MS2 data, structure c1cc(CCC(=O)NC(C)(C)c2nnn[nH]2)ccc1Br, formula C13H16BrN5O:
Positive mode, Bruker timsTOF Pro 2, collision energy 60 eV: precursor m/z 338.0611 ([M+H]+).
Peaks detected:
- MINOR [0-5%]: 111.070 78.048 68.051
- MODERATE [5-30%]: 90.046 89.039 182.979 103.056 83.061 111.067
- MAJOR [30-100%]: 168.965 104.063
Ion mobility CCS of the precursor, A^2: 165.8
